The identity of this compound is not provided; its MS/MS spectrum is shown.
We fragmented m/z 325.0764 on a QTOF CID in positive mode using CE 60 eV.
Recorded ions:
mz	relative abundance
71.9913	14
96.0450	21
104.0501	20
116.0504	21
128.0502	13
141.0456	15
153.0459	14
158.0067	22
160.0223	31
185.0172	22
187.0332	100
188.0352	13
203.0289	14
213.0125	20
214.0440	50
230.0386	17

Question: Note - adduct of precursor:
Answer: [M+H]+
Question: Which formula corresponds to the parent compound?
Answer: C16H12N4O2S
Question: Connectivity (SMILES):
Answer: Cc1cc(Cn2cnc3c(-c4ccccc4)nsc3c2=O)no1
Question: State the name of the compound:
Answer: 6-[(5-methyl-1,2-oxazol-3-yl)methyl]-3-phenyl-6H,7H-[1,2]thiazolo[4,5-d]pyrimidin-7-one
